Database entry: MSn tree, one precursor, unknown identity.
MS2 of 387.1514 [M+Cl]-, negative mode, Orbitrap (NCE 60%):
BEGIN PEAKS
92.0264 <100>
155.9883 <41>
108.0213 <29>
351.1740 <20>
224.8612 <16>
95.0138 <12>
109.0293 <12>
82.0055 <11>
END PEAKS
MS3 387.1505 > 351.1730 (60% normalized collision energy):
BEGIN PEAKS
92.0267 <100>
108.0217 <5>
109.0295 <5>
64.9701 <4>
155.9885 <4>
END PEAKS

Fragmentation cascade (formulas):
C18H28ClN2O3S- -(ClH)-> C18H27N2O3S-
formula	C18H28N2O3S
smiles	CC1CCN(CCC2CCCN2S(=O)(=O)c2cccc(O)c2)CC1
